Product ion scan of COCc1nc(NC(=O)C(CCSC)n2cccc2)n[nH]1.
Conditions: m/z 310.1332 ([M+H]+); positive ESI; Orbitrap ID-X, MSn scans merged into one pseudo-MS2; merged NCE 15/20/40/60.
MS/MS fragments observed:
53.0385 27
61.0105 70 C2H5S+
79.0541 17 C6H7+
80.0494 30 C5H6N+
96.0443 14
106.0650 100 C7H8N+
154.0684 85 C8H12NS+
310.1333 34 C13H20N5O2S+
